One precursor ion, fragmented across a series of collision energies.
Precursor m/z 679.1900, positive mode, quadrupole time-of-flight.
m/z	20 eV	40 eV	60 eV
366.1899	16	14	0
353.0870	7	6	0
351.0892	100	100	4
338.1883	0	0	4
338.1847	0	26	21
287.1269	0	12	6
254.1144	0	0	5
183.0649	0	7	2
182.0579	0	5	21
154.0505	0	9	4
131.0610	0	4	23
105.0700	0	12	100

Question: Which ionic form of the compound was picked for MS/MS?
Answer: [2M+Na]+
Question: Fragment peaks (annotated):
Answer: 105.0700 C8H9+
Question: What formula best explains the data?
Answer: C16H16N4O2S
Question: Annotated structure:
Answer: Cc1ccc(CS(=O)(=O)Cc2nnnn2-c2ccccc2)cc1
